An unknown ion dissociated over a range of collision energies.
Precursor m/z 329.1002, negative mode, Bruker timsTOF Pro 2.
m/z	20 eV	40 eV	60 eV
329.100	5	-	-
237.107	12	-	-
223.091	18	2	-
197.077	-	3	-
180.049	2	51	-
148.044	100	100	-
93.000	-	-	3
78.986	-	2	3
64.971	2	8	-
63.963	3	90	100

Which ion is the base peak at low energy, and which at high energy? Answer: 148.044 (C5H10NO2S-) and 63.963 (O2S-), respectively.
adduct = [M-H]-
formula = C14H22N2O3S2
smiles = CC1CN(C(=O)NCC(C)(C)c2cccs2)CCS1(=O)=O
name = 2-methyl-N-[2-methyl-2-(thiophen-2-yl)propyl]-1,1-dioxo-1lambda6-thiomorpholine-4-carboxamide
